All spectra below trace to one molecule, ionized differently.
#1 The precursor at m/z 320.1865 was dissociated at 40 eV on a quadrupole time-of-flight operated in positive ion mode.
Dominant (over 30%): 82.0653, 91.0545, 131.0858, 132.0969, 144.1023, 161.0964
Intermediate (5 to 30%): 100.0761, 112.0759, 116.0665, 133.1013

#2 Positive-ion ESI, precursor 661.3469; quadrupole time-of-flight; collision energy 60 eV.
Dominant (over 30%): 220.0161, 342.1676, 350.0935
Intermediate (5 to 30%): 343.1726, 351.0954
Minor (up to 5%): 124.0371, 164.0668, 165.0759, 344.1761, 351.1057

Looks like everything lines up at 319.1792 from 320.1865 as [M+H]+, 319.1788 from 661.3469 as [2M+Na]+ neutral.
{"formula": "C18H25NO4", "fragments": "from the [2M+Na]+ precursor, 342.1676 C18H25NNaO4+; 124.0371 C4H7NNaO2+", "smiles": "COC1CC(CO)N(C(=O)COc2ccc3c(c2)CCCC3)C1"}
